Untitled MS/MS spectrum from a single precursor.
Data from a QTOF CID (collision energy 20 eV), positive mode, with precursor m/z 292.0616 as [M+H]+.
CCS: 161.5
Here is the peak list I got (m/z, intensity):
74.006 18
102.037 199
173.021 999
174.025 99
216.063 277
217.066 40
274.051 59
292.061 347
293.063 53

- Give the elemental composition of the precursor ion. C12H13F3NO2S+
- Main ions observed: 274.051 C12H11F3NOS+; 216.063 C10H9F3NO+; 173.021 C8H4F3O+; 102.037 C4H8NS+
- Any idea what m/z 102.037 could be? C4H8NS+
- Assigned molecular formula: C12H12F3NO2S
- Key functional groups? amide; benzene ring; trifluoromethyl
- Deduced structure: O=C(c1ccc(C(F)(F)F)cc1)N1CCS(=O)CC1
